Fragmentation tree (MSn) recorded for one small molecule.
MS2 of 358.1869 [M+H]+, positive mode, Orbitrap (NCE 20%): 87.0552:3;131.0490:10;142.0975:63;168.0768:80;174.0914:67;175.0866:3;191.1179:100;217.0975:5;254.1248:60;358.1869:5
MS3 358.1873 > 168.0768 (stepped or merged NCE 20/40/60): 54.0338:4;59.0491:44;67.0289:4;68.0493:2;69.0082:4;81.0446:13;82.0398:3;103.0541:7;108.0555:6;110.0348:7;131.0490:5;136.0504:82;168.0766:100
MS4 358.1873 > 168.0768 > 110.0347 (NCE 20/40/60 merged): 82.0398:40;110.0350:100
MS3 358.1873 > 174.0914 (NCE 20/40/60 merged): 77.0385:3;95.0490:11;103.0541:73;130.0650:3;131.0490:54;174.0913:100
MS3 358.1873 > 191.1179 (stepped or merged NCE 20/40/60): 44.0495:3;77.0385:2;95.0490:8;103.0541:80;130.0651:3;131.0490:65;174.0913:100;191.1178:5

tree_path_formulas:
C18H24N5O3+ -(C11H14N2O)-> C7H10N3O2+ -(C3H6O)-> C4H4N3O+
C18H24N5O3+ -(C7H12N4O2)-> C11H12NO+
C18H24N5O3+ -(C7H9N3O2)-> C11H15N2O+
- Top-ranked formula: C18H23N5O3
- Top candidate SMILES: N(C(=O)N1CCNC(=O)CC1c1ccccc1)c1ccn(CCOC)n1
